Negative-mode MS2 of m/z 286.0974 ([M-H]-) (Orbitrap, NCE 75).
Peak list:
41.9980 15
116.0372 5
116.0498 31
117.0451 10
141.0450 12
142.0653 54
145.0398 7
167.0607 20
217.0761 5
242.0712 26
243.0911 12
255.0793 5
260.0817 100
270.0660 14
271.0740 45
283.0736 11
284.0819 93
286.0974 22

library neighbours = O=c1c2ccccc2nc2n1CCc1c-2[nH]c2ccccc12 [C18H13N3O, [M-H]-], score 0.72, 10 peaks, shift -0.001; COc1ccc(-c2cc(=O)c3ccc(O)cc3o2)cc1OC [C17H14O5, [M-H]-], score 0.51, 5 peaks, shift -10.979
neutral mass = 287.1059
formula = C18H13N3O
fragments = 271.0740 C17H9N3O-, 260.0817 C16H10N3O-, 242.0712 C16H8N3-, 142.0653 C10H8N-, 116.0498 C8H6N-
neutral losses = C2H2 (acetylene) to 260.0817
rdbe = 14
np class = Alkaloids > Tryptophan alkaloids
name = Parvine
smiles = O=c1c2cnccc2cc2n1CCc1c-2[nH]c2ccccc12
reported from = Sarcocephalus latifolius, Sarcocephalus pobeguinii and 2 more
